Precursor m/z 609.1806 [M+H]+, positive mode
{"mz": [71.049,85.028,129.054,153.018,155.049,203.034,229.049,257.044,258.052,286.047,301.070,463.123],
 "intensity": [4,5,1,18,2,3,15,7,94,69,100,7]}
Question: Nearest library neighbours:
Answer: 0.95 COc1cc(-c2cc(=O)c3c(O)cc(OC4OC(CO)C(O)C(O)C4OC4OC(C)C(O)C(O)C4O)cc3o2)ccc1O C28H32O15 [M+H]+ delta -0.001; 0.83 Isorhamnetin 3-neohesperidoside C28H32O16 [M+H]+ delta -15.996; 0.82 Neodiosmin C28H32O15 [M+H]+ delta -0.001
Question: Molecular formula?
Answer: C28H32O15
Question: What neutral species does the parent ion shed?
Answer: C6H10O4 (an anhydro-deoxyhexose) to 463.123
Question: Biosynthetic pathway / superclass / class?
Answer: Shikimates and Phenylpropanoids; Flavonoids; Flavones
Question: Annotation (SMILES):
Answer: c1(-c2ccc(OC)c(O)c2)cc(=O)c2c(O)cc(OC3OC(COC4OC(C)C(O)C(O)C4O)C(O)C(O)C3O)cc2o1
Question: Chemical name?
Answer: diosmin
Question: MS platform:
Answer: Orbitrap ID-X, MSn scans merged into one pseudo-MS2
Question: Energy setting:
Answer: NCE 15/20/30/40/60 merged
